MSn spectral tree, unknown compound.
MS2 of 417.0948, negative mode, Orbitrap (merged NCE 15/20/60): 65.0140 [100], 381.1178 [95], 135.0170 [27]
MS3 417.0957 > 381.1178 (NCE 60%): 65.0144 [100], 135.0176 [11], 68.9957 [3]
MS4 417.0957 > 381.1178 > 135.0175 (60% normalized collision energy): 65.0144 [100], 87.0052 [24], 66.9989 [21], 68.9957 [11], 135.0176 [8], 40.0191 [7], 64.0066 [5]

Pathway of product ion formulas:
C17H17ClF3N4O3- -(ClH)-> C17H16F3N4O3- -(C13H14N2O3)-> C4H2F3N2-
ADDUCT: [M+Cl]-
FORMULA: C17H17F3N4O3
SMILES: Cc1c(NC(=O)c2cc(C(F)(F)F)[nH]n2)cccc1C(=O)N1CCOCC1
